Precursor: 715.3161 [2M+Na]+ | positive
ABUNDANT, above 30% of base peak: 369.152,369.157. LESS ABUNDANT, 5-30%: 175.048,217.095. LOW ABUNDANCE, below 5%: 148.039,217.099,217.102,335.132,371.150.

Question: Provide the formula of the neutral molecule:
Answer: C17H22N4O4
Question: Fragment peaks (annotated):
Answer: 217.095 C10H14N2NaO2+; 175.048 C7H8N2NaO2+
Question: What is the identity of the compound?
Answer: N-methyl-4-({1-[2-(2-oxopyrrolidin-1-yl)acetyl]pyrrolidin-3-yl}oxy)pyridine-2-carboxamide
Question: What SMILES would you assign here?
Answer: CNC(=O)c1cc(OC2CCN(C(=O)CN3CCCC3=O)C2)ccn1
Question: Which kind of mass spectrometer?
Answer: Bruker timsTOF Pro 2
Question: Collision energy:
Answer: 60 eV
Question: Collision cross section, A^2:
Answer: 252.0
